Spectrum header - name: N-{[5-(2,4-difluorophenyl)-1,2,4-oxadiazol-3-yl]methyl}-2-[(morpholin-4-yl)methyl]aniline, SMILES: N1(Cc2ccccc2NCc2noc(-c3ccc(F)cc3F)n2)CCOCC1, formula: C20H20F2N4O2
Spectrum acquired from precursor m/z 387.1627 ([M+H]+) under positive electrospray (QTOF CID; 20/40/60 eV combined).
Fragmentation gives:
91.0547 44
113.0202 12
117.0577 7
118.0657 100
127.0361 3
133.0764 2
141.0152 87
300.0950 61
387.1634 4
